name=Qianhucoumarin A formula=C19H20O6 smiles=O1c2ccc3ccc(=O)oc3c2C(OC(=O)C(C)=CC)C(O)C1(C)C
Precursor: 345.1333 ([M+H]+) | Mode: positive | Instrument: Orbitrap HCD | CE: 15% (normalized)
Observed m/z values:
major (> 30 %): 83.0491 [C5H7O+],203.0705 [C12H11O3+],327.1227 [C19H19O5+]
moderate (5–30 %): 55.0543 [C4H7+],187.0392 [C11H7O3+],227.0706 [C14H11O3+],245.0810 [C14H13O4+]
minor (≤ 5 %): 215.0704 [C13H11O3+],283.1331 [C18H19O3+]
